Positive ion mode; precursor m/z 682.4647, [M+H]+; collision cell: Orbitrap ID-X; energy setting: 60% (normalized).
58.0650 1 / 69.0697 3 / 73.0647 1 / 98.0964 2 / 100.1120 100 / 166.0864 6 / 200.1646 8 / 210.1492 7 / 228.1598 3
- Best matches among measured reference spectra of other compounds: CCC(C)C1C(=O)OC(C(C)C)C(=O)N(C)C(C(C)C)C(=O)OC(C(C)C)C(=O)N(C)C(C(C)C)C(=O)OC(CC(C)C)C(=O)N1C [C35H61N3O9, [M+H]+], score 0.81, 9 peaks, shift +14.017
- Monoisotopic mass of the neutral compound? 681.4564
- Which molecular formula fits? C36H63N3O9
- Total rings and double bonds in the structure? 7
- Can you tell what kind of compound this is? Depsipeptides
- Name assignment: Enniatin A
- Proposed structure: CCC(C)C1C(=O)OC(C(C)C)C(=O)N(C)C(C(C)CC)C(=O)OC(C(C)C)C(=O)N(C)C(C(C)CC)C(=O)OC(C(C)C)C(=O)N1C
- Taxa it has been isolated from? Fusarium oxysporum, Fusarium acuminatum
